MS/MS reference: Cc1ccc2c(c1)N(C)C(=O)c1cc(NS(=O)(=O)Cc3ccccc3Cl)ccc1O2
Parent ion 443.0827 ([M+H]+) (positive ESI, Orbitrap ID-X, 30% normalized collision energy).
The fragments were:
strong (>30%): 125.0152 [C7H6Cl+]
medium (5-30%): 443.0828 [C22H20ClN2O4S+] 379.1208 378.1133 301.0646 [C15H13N2O3S+] 254.1053 [C15H14N2O2+] 253.0973 [C15H13N2O2+] 244.0527
